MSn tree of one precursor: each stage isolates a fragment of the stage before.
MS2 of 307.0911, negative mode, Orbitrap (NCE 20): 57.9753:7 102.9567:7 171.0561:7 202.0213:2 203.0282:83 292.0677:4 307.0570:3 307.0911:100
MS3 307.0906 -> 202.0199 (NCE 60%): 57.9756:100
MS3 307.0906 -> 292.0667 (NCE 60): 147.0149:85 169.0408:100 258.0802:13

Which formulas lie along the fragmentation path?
C18H15N2OS- -(C8H9)-> C10H6N2OS-
C18H15N2OS- -(CH3)-> C17H12N2OS-
Adduct	[M-H]-
Formula	C18H16N2OS
Smiles	c1(-c2cc(=O)nc(SC(C)c3ccccc3)[nH]2)ccccc1
